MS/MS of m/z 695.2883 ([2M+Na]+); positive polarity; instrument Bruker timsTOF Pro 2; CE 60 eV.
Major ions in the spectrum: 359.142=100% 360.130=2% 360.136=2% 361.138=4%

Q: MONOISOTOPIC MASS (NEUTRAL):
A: 336.1508
Q: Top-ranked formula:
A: C17H24N2O3S
